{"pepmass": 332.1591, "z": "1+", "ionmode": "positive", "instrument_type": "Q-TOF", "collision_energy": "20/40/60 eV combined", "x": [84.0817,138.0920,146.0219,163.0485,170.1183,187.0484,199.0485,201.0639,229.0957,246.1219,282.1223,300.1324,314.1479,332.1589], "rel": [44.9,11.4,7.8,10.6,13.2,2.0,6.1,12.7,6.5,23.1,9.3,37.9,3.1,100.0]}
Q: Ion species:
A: [M+H]+
Q: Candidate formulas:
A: C15H20F3N3O2 (+3.2 ppm), C10H21ClF3N7 (+5.8 ppm), C11H27Cl2N5O2 (-7.1 ppm), C20H20F3N (-8.9 ppm); 42 CHNOPSFCl formulas within 10 ppm
Q: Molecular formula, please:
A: C15H20F3N3O2
Q: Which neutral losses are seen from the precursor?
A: CH4O (methanol) to 300.1324
Q: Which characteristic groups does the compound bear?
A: amide; methoxy; pyridine; piperidine; trifluoromethyl
Q: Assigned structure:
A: COCCC(=O)N1CCC(Nc2ccc(C(F)(F)F)cn2)CC1
Q: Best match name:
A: 3-methoxy-1-(4-{[5-(trifluoromethyl)pyridin-2-yl]amino}piperidin-1-yl)propan-1-one
